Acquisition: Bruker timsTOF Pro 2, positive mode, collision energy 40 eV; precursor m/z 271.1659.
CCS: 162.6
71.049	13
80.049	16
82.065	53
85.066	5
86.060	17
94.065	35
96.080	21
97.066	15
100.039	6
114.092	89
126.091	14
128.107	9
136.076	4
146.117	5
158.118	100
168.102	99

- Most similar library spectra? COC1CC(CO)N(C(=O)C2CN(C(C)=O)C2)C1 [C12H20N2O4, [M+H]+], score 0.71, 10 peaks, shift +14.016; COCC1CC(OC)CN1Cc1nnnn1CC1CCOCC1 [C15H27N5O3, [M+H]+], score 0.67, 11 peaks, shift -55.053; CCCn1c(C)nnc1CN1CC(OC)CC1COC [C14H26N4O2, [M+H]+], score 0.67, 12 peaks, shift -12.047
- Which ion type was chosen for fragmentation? [M+H]+
- What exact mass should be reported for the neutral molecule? 270.1580
- Molecular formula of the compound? C13H22N2O4
- Can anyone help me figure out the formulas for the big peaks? 168.102 C9H14NO2+; 158.118 C8H16NO2+; 114.092 C6H12NO+; 94.065 C6H8N+; 82.065 C5H8N+
- Give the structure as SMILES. COCC1CC(OC)CN1C(=O)C1CN(C(C)=O)C1
- Proper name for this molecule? 1-{3-[(2S,4S)-4-methoxy-2-(methoxymethyl)pyrrolidine-1-carbonyl]azetidin-1-yl}ethan-1-one
